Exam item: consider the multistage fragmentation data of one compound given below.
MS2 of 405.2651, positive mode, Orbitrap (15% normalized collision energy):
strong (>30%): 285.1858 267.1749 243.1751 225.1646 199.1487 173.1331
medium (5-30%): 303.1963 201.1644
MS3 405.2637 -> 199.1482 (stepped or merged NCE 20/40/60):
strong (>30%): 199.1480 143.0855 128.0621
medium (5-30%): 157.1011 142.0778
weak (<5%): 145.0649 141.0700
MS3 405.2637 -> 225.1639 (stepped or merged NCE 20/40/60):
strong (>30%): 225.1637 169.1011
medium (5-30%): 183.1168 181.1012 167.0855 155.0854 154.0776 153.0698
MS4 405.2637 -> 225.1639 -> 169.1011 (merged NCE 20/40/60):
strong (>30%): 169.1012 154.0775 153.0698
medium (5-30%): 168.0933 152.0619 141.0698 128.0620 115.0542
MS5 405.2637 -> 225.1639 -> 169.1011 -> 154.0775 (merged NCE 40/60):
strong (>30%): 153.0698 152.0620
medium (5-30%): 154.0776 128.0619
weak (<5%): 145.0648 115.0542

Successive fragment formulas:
C24H37O5+ -(C9H18O5)-> C15H19+
C24H37O5+ -(C7H16O5)-> C17H21+ -(C4H8)-> C13H13+ -(CH3)-> C12H10+
1. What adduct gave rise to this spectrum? [M+H]+
2. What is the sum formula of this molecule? C24H36O5
3. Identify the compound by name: lovastatin
4. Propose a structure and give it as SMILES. O1C(=O)CC(O)CC1CCC1C(C)C=CC2=CC(C)CC(OC(=O)C(C)CC)C21
5. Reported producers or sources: Aspergillus terreus, Monascus ruber, Monascus purpureus and others
